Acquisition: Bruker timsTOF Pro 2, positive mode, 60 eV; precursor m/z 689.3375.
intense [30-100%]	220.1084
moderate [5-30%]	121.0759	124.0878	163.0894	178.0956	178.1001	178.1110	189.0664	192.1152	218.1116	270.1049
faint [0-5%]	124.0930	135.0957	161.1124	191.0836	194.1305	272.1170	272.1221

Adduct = [2M+H]+
Formula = C18H21FN4O2
Smiles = N1(C)C(=O)CCC(C(=O)Nc2cc(C)cc(F)c2)C1c1cnn(C)c1
Name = N-(3-fluoro-5-methylphenyl)-1-methyl-2-(1-methyl-1H-pyrazol-4-yl)-6-oxopiperidine-3-carboxamide
